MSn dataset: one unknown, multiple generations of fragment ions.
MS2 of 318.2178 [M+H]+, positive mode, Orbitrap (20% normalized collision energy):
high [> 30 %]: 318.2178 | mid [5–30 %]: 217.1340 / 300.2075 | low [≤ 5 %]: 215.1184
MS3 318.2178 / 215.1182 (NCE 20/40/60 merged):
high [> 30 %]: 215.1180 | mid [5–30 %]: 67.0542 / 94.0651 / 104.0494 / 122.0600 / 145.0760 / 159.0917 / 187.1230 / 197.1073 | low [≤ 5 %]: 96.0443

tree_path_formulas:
C18H28N3O2+, minus C5H13NO gives C13H15N2O+
State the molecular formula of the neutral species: C18H27N3O2
Canonical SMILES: CC(O)c1cccc(N2CCC(C(=O)N3CCCCC3)CC2)n1
